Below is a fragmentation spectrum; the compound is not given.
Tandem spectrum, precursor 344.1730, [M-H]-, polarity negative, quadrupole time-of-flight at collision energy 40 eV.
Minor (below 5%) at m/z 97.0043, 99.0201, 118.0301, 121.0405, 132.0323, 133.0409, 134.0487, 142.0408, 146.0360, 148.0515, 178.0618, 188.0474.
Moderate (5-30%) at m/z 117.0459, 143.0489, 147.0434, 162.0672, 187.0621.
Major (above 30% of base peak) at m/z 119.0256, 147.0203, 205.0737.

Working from [M-H]-: M = 344.1730 + 1.0073 = 345.1803 Da.
37 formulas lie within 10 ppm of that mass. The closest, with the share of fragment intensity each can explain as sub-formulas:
C17H23N5O3 +0.5 ppm, 100%
C12H24ClN9O +3.0 ppm, 85%
C11H24N9O2P +3.5 ppm, 96%
C15H22F3N5O +7.6 ppm, 96%
C12H21F2N9O -10.0 ppm, 95%
Fragment-based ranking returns C17H23N5O3; error = +0.5 ppm, RDBE = 9.
The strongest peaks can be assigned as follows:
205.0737 C9H9N4O2-, loss of C8H13NO
187.0621 C9H7N4O-, loss of C8H15NO2
162.0672 C8H8N3O-, loss of C9H14N2O2
133.0409 C7H5N2O-, loss of C10H17N3O2
119.0256 C6H3N2O-, loss of C11H19N3O2
117.0459 C7H5N2-, loss of C10H17N3O3
Substructure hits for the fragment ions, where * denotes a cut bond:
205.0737 *NC(=O)Cn1nc(C)c(C)c(C#N)c1=O
162.0672 *Cn1nc(C)c(C)c(C#N)c1=O
133.0409 *Cn1nc(C)c(C)c(*)c1=O
119.0256 *c1c(C)c(C)nn(*)c1=O
The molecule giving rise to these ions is Cc1nn(CC(=O)NC(=O)NC2CCCCC2C)c(=O)c(C#N)c1C (C17H23N5O3).
